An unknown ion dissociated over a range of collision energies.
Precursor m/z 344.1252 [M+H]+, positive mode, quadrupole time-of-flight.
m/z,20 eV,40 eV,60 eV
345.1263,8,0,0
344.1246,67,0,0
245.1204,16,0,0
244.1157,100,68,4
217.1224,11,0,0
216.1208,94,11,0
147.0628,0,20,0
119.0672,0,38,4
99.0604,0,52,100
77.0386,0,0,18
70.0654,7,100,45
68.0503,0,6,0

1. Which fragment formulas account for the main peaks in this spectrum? 119.0672 C6H9F2+, 99.0604 C6H8F+, 77.0386 C6H5+, 70.0654 C4H8N+
2. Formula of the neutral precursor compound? C15H19F2N3O2S
3. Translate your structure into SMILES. O=C(Nc1nccs1)C1CCCN1C(=O)C1CCC(F)(F)CC1
